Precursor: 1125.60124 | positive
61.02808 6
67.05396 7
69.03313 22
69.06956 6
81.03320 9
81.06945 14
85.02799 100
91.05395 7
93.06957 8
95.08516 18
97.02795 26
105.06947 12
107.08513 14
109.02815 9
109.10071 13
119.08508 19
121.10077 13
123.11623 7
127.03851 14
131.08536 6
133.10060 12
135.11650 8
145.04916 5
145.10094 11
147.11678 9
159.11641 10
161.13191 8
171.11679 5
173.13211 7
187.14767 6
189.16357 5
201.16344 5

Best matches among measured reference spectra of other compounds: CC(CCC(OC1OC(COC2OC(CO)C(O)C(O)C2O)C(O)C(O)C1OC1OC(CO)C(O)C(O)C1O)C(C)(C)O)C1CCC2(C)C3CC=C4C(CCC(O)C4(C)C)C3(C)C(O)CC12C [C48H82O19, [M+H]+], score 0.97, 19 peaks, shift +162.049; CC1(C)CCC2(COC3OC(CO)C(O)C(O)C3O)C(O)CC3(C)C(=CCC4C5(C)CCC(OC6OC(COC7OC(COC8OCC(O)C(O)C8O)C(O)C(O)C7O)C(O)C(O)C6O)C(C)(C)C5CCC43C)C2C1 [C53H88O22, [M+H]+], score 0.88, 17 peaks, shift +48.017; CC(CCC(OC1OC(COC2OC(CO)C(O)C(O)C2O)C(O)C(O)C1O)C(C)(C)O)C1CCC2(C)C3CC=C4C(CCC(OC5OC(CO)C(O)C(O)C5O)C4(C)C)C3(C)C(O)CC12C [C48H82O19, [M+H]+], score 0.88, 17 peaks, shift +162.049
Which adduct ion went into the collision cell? [M+H]+
MolecularFormula: C54H92O24
Which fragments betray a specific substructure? 69.06956 = prenyl cation
What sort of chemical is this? Steroids and steroid derivatives
State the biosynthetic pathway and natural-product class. Terpenoids; Triterpenoids; Cucurbitane triterpenoids
SMILES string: CC(CCC(OC1OC(COC2OC(CO)C(O)C(O)C2O)C(O)C(O)C1OC1OC(CO)C(O)C(O)C1O)C(C)(C)O)C1CCC2(C)C3CC=C4C(CCC(OC5OC(CO)C(O)C(O)C5O)C4(C)C)C3(C)C(O)CC12C
Compound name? Siamenoside I
MS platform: Orbitrap ID-X
Which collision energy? NCE 60%
